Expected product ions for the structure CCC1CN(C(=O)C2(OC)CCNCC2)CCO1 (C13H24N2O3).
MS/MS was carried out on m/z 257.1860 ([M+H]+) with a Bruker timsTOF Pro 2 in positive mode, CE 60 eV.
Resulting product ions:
m/z | abundance (%) | Ion
----- | ----- | -----
67.042 | 19 | C4H5N+
70.029 | 11 | C3H4NO+
70.065 | 10 | C4H8N+
72.082 | 11 | C4H10N+
80.050 | 65 | C5H6N+
82.066 | 76 | C5H8N+
83.050 | 48 | C5H7O+
85.065 | 100 | C5H9O+
93.058 | 12 | C6H7N+
94.065 | 10 | C6H8N+
98.060 | 13 | C5H8NO+
98.097 | 11 | C6H12N+
99.069 | 19 | C5H9NO+
110.060 | 42 | C6H8NO+
112.076 | 23 | C6H10NO+
116.108 | 22 | C6H14NO+
124.076 | 19 | C7H10NO+
126.092 | 13 | C7H12NO+
138.092 | 14 | C8H12NO+
166.087 | 13 | C9H12NO2+
